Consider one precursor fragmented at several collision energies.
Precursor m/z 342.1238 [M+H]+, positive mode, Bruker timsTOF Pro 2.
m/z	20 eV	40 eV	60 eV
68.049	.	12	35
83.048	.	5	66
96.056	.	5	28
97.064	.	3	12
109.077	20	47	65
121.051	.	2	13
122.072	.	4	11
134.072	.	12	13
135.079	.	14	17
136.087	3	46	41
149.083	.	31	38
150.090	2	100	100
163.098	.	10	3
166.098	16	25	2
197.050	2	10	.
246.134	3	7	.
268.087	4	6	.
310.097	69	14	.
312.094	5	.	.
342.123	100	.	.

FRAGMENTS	310.097 C12H16N5O3S+, 166.098 C8H12N3O+, 149.083 C7H9N4+, 136.087 C7H10N3+, 134.072 C7H8N3+, 122.072 C6H8N3+, 121.051 C5H5N4+, 96.056 C4H6N3+
FORMULA	C13H19N5O4S
SMILES	COCc1nc2n(n1)CCCC2NS(=O)(=O)c1c(C)noc1C
